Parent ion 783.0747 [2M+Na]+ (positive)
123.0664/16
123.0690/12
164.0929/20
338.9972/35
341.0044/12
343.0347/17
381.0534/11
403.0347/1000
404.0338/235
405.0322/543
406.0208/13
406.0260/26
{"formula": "C14H18ClFN2O3S2", "smiles": "c1(F)ccc(Cl)c(S(=O)(=O)N2CSCC2C(=O)N(C)C(C)C)c1", "name": "3-(2-chloro-5-fluorobenzenesulfonyl)-N-methyl-N-(propan-2-yl)-1,3-thiazolidine-4-carboxamide", "instrument": "Bruker timsTOF Pro 2", "collision_energy": "60 eV", "ccs": "262.6"}
